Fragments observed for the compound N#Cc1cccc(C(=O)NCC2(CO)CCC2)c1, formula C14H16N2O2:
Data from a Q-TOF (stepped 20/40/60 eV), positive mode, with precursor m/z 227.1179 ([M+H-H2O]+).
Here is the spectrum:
S, 30-100%: 102.0342 [C7H4N+] 130.0292 [C8H4NO+] | M, 5-30%: 75.0236 [C6H3+] 79.0550 [C6H7+] 81.0707 [C6H9+] 147.0555 [C8H7N2O+] 159.0560 [C9H7N2O+] 227.1184 [C14H15N2O+] | W, 0-5%: 74.0155 [C6H2+] 76.0191 [C5H2N+] 77.0398 [C6H5+] 120.0459 [C7H6NO+]
